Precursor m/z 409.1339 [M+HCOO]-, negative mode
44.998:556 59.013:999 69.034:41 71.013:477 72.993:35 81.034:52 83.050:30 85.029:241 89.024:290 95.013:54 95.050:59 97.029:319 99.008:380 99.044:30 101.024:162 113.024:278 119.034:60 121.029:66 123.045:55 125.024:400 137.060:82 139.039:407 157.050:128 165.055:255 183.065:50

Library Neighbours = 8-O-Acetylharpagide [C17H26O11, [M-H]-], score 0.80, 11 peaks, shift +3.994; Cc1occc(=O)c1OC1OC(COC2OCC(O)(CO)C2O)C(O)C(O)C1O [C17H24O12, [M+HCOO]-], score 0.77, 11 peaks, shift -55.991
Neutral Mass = 364.1369
Candidate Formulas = C11H24Cl2F2N6O (+0.1 ppm), C10H26FN4O5PS (+3.1 ppm), C15H24O10 (-3.4 ppm), C19H24O5S (+3.4 ppm), C14H22ClF5N2O (+4.4 ppm); 50 CHNOPSFCl formulas within 5 ppm
Formula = C15H24O10
Fragments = 139.039 C7H7O3-, 125.024 C6H5O3-, 99.008 C4H3O3-, 97.029 C5H5O2-, 89.024 C3H5O3-, 71.013 C3H3O2-, 59.013 C2H3O2-, 44.998 CHO2-
Class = Terpene glycosides
Np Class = Terpenoids > Monoterpenoids > Iridoids monoterpenoids
Smiles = CC1(O)CC(O)C2(O)C=COC(OC3OC(CO)C(O)C(O)C3O)C12
Name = Harpagide
Reported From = Scrophularia ningpoensis, Harpagophytum procumbens, Ajuga reptans, Ajuga decumbens and 70 more
Instrument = Orbitrap ID-X
Collision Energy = NCE 60%
